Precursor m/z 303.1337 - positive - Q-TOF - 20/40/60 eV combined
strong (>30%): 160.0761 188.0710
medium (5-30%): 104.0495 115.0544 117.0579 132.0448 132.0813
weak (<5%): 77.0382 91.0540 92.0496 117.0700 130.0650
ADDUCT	[M+H]+
FORMULA	C16H18N2O4
SMILES	O=C1CCCN1c1cccc(C(=O)OCC(=O)NC2CC2)c1
